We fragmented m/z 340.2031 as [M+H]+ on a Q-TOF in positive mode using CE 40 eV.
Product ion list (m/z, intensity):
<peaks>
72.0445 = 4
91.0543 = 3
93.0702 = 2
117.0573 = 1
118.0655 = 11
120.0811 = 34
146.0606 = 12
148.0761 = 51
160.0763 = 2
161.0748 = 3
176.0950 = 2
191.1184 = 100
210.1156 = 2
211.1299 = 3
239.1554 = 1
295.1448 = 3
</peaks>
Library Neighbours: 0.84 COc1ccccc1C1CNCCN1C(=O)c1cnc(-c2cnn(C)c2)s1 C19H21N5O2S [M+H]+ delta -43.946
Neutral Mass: 339.1947
Candidate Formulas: C20H25N3O2 (+3.4 ppm), C10H23F2N9O2 (+4.6 ppm), C15H26ClN7 (+5.9 ppm), C15H23F2N7 (-7.3 ppm), C13H30FN5S2 (+9.3 ppm); 28 CHNOPSFCl formulas within 10 ppm
Formula: C20H25N3O2
Precursor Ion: C20H26N3O2+
Fragments: 191.1184 C11H15N2O+, 148.0761 C9H10NO+, 120.0811 C8H10N+
Smiles: CCc1ccccc1NC(=O)CNc1cc(C(=O)N(C)C)ccc1C
